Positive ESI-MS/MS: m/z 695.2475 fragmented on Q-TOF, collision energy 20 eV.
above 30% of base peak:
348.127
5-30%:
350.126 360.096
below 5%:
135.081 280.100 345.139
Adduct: [2M+H]+
Neutral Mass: 347.1191
Formula: C18H21NO4S
Precursor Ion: C36H43N2O8S2+
Fragments: 348.127 C18H22NO4S+; 280.100 C14H18NO3S+; 135.081 C9H11O+
Rdbe: 9
Smiles: Cc1ccc(S(C)(=O)=O)cc1C(=O)N1CCCCC1c1ccco1
